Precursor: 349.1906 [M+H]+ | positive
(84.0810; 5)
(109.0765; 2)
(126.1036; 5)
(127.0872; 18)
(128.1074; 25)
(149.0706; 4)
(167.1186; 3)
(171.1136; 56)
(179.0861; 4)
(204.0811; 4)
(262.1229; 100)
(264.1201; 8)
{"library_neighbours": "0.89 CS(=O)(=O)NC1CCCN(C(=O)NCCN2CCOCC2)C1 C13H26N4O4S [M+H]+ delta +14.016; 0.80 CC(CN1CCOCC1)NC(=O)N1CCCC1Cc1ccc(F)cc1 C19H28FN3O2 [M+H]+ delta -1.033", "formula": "C14H28N4O4S", "diagnostic_ions": "84.0810 = tetrahydropyridinium (piperidine type)", "smiles": "CC(CN1CCOCC1)NC(=O)N1CCCC(NS(C)(=O)=O)C1", "name": "3-methanesulfonamido-N-[1-(morpholin-4-yl)propan-2-yl]piperidine-1-carboxamide", "instrument": "Bruker timsTOF Pro 2", "collision_energy": "40 eV", "ccs": "174.9"}
